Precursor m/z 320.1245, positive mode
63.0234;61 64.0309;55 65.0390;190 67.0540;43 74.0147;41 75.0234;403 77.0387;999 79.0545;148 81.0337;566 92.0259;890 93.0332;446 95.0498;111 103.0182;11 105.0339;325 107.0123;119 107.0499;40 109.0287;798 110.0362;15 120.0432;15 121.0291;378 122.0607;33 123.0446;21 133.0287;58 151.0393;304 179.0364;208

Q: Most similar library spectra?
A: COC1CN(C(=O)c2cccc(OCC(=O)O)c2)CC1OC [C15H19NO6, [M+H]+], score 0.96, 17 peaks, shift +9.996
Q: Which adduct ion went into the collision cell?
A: [M+H]+
Q: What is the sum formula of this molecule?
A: C15H17N3O5
Q: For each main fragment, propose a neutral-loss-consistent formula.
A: 121.0291 C7H5O2+, 105.0339 C7H5O+, 93.0332 C6H5O+, 77.0387 C6H5+, 75.0234 C6H3+
Q: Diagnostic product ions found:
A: 105.0339 = benzoyl; 77.0387 = phenyl
Q: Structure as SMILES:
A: Cc1nc(C(C)(C)NC(=O)c2cccc(OCC(=O)O)c2)no1
Q: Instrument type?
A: Bruker timsTOF Pro 2
Q: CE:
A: 60 eV
Q: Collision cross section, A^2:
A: 175.9
